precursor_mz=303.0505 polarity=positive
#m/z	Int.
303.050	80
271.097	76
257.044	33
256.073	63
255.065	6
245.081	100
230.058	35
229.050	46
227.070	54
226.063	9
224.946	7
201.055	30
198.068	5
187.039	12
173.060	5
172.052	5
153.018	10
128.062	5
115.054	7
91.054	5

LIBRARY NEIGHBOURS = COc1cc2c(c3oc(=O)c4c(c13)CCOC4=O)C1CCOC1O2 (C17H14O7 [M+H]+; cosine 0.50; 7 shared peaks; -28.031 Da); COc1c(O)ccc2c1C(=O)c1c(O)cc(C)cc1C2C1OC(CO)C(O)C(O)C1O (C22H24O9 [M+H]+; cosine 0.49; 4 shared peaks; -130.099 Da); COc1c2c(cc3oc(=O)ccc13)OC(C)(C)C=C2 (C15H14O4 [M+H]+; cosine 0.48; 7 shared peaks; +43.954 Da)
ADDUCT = [M+H]+
NEUTRAL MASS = 302.0427
FORMULA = C15H10O7
DIAGNOSTIC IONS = 91.054 = benzyl/tropylium
CLASS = Phenylpropanoids and polyketides / Aurone flavonoids
NP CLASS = Shikimates and Phenylpropanoids; Flavonoids; Aurones
NAME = Bracteatin
SMILES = C(=C1Oc2cc(O)cc(O)c2C1=O)c1cc(O)c(O)c(O)c1
REPORTED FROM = Ophiorrhiza bracteata, Ophiorrhiza blumeana
INSTRUMENT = Orbitrap ID-X, MSn scans merged into one pseudo-MS2
COLLISION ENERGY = stepped or merged NCE 20/30/40/60
